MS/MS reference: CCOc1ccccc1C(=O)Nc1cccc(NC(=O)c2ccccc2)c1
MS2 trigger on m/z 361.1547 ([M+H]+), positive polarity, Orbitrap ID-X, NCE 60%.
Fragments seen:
x=121.028 y=100 <C7H5O2+>
x=121.064 y=78 <C8H9O+>
x=93.070 y=27 <C7H9+>
x=131.049 y=26 <C9H7O+>
x=103.054 y=25 <C8H7+>
x=91.054 y=16 <C7H7+>
x=95.049 y=13 <C6H7O+>
x=65.038 y=11 <C5H5+>
x=105.033 y=9 <C7H5O+>
x=55.018 y=6
x=149.059 y=5 <C9H9O2+>
x=93.033 y=5 <C6H5O+>
x=111.044 y=5
x=110.060 y=2 <C6H8NO+>
